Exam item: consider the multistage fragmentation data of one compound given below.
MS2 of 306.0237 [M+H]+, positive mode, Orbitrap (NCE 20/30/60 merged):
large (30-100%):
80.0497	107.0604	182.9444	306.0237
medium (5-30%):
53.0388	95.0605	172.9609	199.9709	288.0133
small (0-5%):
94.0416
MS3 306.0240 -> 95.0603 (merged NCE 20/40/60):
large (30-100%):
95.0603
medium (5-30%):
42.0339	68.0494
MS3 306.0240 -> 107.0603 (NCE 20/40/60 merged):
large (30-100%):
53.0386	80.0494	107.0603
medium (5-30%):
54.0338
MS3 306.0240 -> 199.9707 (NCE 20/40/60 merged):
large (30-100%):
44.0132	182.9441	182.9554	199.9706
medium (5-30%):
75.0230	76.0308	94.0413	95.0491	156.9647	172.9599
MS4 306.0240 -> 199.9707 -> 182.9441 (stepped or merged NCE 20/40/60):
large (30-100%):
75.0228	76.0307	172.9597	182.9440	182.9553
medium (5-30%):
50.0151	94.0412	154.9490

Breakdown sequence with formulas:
C13H13BrN3O+ -(C8H6BrNO)-> C5H7N2+
C13H13BrN3O+ -(C7H6BrNO)-> C6H7N2+
C13H13BrN3O+ -(C6H6N2)-> C7H7BrNO+ -(H3N)-> C7H4BrO+
Q: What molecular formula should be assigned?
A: C13H12BrN3O
Q: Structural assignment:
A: C1CN(C(=O)c2ccc(Br)cc2)Cc2[nH]cnc21
